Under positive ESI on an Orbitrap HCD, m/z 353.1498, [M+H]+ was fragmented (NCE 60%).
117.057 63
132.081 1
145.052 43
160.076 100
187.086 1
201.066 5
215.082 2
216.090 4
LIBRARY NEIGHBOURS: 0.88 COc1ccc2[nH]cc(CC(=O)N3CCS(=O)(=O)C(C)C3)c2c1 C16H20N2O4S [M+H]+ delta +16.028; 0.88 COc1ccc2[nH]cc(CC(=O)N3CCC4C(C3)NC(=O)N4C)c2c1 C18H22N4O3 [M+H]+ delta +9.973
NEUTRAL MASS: 352.1423
FORMULA: C20H20N2O4
PRECURSOR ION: C20H21N2O4+
FRAGMENTS: 160.076 C10H10NO+, 145.052 C9H7NO+, 117.057 C8H7N+
CLASS: Carboxylic acids and derivatives / Amino acids, peptides, and analogues
SMILES: COc1ccc2c(ccn2CC(=O)NC(Cc2ccccc2)C(=O)O)c1
NAME: (2S)-2-))2-(5-methoxyindol-1-yl)acetyl(amino(-3-phenylpropanoic acid
